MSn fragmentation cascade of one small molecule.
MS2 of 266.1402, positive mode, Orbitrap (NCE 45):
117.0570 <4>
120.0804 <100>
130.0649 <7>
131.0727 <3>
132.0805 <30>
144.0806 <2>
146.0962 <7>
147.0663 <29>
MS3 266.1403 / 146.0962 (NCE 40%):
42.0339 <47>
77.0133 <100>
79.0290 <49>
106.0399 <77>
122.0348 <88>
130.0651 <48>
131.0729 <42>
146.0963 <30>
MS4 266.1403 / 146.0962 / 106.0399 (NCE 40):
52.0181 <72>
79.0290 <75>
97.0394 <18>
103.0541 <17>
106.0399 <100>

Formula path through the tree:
C15H16N5+, minus C5H4N4 gives C10H12N+
1. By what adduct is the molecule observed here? [M+H]+
2. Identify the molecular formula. C15H15N5
3. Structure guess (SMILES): N#Cc1cncc(N2CCCC(c3ccncc3)C2)n1
4. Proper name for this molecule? 6-[3-(pyridin-4-yl)piperidin-1-yl]pyrazine-2-carbonitrile
